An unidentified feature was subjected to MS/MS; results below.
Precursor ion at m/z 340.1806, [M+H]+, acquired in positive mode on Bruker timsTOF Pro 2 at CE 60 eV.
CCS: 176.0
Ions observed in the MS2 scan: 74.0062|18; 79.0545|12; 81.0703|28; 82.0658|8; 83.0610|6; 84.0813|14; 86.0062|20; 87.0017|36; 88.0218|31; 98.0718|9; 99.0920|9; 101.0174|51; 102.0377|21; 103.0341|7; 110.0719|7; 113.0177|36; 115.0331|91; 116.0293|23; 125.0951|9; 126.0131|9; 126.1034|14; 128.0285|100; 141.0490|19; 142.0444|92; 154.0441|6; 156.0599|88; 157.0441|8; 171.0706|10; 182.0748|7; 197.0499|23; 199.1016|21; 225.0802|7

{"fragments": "156.0599 C6H10N3S+; 142.0444 C5H8N3S+; 128.0285 C4H6N3S+", "formula": "C15H25N5O2S", "groups": "alcohol, aniline nitrogen, urea", "smiles": "Cc1nsc(N2CCCN(C(=O)NC3CCC(O)CC3)CC2)n1", "name": "4-(3-methyl-1,2,4-thiadiazol-5-yl)-N-[(1r,4r)-4-hydroxycyclohexyl]-1,4-diazepane-1-carboxamide"}
